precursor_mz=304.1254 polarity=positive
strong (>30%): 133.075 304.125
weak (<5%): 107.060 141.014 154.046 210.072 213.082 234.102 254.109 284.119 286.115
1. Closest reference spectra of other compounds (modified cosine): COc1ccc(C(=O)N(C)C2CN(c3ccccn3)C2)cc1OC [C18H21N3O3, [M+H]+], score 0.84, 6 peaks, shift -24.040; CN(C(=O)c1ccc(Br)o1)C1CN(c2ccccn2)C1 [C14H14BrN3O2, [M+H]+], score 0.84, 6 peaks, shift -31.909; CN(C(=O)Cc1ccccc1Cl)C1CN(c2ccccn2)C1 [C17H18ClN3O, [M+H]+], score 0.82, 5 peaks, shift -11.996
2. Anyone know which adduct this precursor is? [M+H]+
3. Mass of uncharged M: 303.1183
4. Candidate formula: C16H15F2N3O
5. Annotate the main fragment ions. 286.115 C16H14F2N3+, 254.109 C15H13FN3+, 234.102 C15H12N3+, 154.046 C8H6F2N+, 133.075 C8H9N2+
6. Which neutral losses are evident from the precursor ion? H2O (water) to 286.115
7. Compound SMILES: CN(C(=O)c1c(F)cccc1F)C1CN(c2ccccn2)C1
8. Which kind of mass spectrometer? Orbitrap ID-X
9. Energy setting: NCE 20
